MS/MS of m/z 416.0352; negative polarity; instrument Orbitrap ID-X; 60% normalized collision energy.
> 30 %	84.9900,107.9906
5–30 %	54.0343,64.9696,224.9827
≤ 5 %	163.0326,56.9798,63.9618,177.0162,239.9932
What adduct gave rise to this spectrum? [M-H]-
Molecular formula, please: C16H14F3N3O3S2
Annotation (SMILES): Cn1nc(-c2cccs2)cc1CNS(=O)(=O)c1ccc(OC(F)(F)F)cc1
